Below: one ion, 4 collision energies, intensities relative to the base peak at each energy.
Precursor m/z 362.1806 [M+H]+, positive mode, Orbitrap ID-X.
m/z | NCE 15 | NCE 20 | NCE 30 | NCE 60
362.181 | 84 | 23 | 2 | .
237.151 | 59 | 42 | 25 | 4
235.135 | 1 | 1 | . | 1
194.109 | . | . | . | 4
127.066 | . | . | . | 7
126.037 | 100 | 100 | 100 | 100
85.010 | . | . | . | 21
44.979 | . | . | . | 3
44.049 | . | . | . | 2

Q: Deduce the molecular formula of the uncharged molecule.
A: C18H24FN5S
Q: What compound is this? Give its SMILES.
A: c1(N2CC3CN(Cc4sc(C)nc4C)CC3C2)ncnc(CC)c1F
